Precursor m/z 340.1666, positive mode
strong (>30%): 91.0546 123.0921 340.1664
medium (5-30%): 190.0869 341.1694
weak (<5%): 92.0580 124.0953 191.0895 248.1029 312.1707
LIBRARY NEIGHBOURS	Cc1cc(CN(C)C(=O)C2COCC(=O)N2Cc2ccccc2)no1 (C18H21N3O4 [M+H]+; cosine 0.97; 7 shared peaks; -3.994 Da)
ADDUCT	[M+H]+
CANDIDATE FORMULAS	C12H21N9OS (+1.0 ppm), C19H21N3O3 (+3.0 ppm), C14H27FNO5P (-5.2 ppm); 43 CHNOPSFCl formulas within 10 ppm
FORMULA	C19H21N3O3
FRAGMENTS	248.1029 C12H14N3O3+, 190.0869 C11H12NO2+, 123.0921 C7H11N2+, 91.0546 C7H7+
GROUPS	amide, lactam, benzene ring, pyridine, morpholine
NAME	4-benzyl-N-methyl-5-oxo-N-[(pyridin-2-yl)methyl]morpholine-3-carboxamide
SMILES	CN(Cc1ccccn1)C(=O)C1COCC(=O)N1Cc1ccccc1
INSTRUMENT	Bruker timsTOF Pro 2
COLLISION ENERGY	20 eV
CCS	176.4
